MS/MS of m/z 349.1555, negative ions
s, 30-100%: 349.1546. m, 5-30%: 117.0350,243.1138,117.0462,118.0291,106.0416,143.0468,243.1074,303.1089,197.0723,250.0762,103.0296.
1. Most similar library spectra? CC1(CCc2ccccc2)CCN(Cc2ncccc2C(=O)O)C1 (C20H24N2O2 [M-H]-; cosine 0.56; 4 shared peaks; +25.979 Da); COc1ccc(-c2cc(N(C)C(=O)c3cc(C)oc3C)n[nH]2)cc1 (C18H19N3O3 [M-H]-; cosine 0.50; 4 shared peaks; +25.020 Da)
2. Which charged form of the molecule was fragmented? [M-H]-
3. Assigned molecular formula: C21H22N2O3
4. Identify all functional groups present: amide, benzene ring, pyridine, furan
5. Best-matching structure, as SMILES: c1c(C(NC(=O)C2CC(OCC)C2)c2cccnc2)oc2ccccc12
6. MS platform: Bruker timsTOF Pro 2
7. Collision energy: 20/40/60 eV combined
8. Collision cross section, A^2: 207.5
